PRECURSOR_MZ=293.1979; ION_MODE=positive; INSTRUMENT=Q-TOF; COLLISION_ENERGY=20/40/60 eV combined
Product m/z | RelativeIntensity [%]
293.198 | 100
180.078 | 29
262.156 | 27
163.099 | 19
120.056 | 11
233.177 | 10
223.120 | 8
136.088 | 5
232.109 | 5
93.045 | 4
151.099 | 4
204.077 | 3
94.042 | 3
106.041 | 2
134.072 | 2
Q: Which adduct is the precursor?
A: [M+H]+
Q: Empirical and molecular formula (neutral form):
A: C15H24N4O2
Q: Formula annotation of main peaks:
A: 262.156 C14H20N3O2+; 233.177 C13H21N4+; 180.078 C8H10N3O2+; 163.099 C8H11N4+; 120.056 C6H6N3+
Q: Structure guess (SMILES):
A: CC(C)(C)C1CN(c2ccnc(C(=O)OC)n2)CCN1C
